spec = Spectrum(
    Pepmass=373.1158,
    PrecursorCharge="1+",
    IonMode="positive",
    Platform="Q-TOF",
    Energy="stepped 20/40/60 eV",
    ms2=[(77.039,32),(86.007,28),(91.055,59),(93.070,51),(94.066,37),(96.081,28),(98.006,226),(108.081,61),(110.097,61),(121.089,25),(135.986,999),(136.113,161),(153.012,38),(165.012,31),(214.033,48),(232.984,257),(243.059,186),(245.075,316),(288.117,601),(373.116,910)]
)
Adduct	[M+H]+
Neutral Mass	372.1079
Candidate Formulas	C11H22Cl2N6O4 (+1.5 ppm), C18H20N4OS2 (+1.8 ppm), C10H22ClN6O5P (+2.0 ppm), C10H21F4N2O6P (+3.2 ppm), C15H26Cl2O6 (-5.7 ppm); 126 CHNOPSFCl formulas within 10 ppm
Formula	C18H20N4OS2
Smiles	CN(Cc1nccs1)C1CC12CCN(C(=O)c1sccc1C#N)CC2
